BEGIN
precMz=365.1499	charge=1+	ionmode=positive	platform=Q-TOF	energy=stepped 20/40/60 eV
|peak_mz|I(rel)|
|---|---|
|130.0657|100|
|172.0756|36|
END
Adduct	[M+H]+
Formula	C21H20N2O4
Precursor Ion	C21H21N2O4+
Fragments	172.0756 C11H10NO+, 130.0657 C9H8N+
Smiles	CC(=O)N1C=Cc2ccccc2C1CC(=O)NC(C(=O)O)c1ccccc1
